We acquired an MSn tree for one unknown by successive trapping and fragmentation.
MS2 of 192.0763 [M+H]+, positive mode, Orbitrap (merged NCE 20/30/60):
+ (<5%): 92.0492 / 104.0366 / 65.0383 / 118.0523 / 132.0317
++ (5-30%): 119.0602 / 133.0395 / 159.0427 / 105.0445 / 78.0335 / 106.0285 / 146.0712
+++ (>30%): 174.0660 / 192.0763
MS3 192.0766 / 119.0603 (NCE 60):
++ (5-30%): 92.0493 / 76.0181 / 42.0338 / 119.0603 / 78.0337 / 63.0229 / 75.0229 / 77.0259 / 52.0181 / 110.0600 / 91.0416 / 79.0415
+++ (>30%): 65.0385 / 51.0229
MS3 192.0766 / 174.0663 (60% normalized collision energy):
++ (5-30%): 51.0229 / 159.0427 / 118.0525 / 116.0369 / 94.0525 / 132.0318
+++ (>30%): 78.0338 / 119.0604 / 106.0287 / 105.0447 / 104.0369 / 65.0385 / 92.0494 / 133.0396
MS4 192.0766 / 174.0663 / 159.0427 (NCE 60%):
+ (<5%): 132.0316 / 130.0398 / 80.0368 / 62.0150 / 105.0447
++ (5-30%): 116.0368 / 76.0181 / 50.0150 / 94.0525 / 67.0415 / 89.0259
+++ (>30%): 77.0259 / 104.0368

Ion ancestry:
C9H10N3O2+, minus H2O gives C9H8N3O+, minus CH3 gives C8H5N3O+
FORMULA	C9H9N3O2
SMILES	c1(-c2cnn(C)c2)c[nH]cc1C(=O)O
